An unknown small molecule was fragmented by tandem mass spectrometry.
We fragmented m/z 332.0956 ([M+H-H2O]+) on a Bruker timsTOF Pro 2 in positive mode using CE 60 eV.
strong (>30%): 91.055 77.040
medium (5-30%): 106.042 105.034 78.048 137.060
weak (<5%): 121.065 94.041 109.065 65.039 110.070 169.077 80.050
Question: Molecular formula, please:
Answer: C17H19NO5S
Question: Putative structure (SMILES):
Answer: COc1ccc(S(=O)(=O)NCCc2ccccc2C(=O)O)cc1C
